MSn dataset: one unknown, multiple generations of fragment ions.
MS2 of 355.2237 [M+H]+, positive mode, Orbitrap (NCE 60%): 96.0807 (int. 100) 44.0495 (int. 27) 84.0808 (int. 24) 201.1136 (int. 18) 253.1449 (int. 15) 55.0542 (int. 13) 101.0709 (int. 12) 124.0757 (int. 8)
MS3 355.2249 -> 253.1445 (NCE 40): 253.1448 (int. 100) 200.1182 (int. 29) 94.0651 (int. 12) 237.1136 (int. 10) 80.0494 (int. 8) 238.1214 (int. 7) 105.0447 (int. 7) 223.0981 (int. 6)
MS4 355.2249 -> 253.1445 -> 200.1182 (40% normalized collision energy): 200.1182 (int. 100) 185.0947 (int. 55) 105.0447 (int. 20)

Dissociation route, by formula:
C19H27N6O+ -(C4H10N2O)-> C15H17N4+ -(C3H3N)-> C12H14N3+
1. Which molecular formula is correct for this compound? C19H26N6O
2. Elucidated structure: CCc1cc(NC2CCN(CC(=O)NC)CC2)nc(-c2ccncc2)n1
